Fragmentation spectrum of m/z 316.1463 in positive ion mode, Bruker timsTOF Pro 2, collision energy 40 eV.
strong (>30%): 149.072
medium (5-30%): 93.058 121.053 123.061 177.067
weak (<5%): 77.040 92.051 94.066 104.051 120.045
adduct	[M+H]+
precursor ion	C17H19FN3O2+
formula	C17H18FN3O2
groups	amide, benzene ring, aryl fluoride
smiles	Cc1ccc(CNC(=O)Cn2nc(C3CC3)ccc2=O)cc1F
